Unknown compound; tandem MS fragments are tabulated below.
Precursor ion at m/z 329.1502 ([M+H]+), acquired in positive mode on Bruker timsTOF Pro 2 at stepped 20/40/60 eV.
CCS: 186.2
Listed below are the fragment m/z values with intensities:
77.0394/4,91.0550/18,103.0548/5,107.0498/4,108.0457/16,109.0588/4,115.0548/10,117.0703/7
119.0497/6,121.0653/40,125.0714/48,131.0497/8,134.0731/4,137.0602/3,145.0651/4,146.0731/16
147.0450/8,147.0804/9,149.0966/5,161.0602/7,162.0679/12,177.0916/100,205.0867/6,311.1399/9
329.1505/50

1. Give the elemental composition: C18H20N2O4
2. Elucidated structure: COc1ccc(OC)c(C2CC2C(=O)NCc2cc(=O)cc[nH]2)c1
